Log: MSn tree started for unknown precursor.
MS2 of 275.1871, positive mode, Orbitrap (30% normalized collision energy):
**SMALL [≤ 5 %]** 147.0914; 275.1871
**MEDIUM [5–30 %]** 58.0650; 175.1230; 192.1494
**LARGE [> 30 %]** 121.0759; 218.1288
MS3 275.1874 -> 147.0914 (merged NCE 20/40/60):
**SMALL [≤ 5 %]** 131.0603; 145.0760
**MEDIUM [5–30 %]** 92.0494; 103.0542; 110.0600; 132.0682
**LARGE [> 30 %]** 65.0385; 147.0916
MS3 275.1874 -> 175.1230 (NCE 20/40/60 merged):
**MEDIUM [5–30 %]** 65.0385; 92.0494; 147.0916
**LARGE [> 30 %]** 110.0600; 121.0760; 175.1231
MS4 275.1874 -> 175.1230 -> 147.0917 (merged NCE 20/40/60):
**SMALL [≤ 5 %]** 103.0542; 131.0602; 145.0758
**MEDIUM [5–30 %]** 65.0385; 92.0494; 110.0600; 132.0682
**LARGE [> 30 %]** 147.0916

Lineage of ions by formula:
C15H23N4O+ -(C6H12N2O)-> C9H11N2+
C15H23N4O+ -(C4H8N2O)-> C11H15N2+ -(C2H4)-> C9H11N2+
Ion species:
[M+H]+
Give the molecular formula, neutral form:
C15H22N4O
What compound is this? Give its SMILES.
C1CC(NC(=O)NC2CC2)CCN1c1cccc(C)n1
